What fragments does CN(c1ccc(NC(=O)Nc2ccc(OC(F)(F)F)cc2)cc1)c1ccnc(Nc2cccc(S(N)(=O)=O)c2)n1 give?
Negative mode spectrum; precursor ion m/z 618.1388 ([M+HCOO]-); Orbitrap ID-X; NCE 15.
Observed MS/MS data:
strong (>30%): 369.1123 395.0918 572.1320
medium (5-30%): 144.9913 186.0166
